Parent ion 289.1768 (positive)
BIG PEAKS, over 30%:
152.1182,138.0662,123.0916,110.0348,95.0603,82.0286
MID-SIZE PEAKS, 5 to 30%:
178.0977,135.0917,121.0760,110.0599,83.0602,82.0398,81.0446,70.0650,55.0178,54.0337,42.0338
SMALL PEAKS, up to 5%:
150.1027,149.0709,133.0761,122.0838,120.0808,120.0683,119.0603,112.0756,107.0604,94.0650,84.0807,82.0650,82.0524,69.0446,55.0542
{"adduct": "[M+H]+", "neutral_mass": "288.1699", "formula": "C14H20N6O", "smiles": "CCn1cc(CC(=O)N2CCCC(c3ncc[nH]3)C2)nn1", "instrument": "Orbitrap ID-X", "collision_energy": "NCE 60%"}
